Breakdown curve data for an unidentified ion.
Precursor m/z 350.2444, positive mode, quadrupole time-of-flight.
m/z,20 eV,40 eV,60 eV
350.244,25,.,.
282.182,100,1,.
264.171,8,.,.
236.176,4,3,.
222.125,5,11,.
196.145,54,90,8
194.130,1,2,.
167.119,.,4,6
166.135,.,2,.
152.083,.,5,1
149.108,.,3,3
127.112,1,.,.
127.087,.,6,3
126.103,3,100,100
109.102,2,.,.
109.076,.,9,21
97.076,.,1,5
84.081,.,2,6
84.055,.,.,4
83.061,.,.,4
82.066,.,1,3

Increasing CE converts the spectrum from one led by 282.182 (C14H24N3O3+) to one led by 126.103 (C6H12N3+).
Q: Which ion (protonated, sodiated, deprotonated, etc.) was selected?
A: [M+H]+
Q: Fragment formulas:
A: 282.182 C14H24N3O3+; 222.125 C11H16N3O2+; 196.145 C10H18N3O+; 126.103 C6H12N3+; 109.076 C6H9N2+
Q: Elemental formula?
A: C19H31N3O3
Q: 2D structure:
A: C1CCCC1OC(CC)C(=O)N1CCCC(c2noc(C(C)C)n2)C1
Q: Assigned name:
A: 2-(cyclopentyloxy)-1-{3-[5-(propan-2-yl)-1,2,4-oxadiazol-3-yl]piperidin-1-yl}butan-1-one
